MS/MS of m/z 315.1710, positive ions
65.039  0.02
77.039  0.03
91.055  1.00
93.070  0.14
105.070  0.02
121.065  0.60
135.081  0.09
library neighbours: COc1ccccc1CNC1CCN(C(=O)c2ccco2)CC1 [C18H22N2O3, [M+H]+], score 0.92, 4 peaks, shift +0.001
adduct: [M+H]+
formula: C18H22N2O3
precursor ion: C18H23N2O3+
fragments: 135.081 C9H11O+; 121.065 C8H9O+; 93.070 C7H9+; 91.055 C7H7+; 77.039 C6H5+
diagnostic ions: 121.065 = methoxybenzyl, 91.055 = benzyl/tropylium, 77.039 = phenyl
rdbe: 9
smiles: COc1ccc(CCNC(=O)NCc2ccccc2OC)cc1
instrument: Bruker timsTOF Pro 2
collision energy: 40 eV
ccs: 167.1
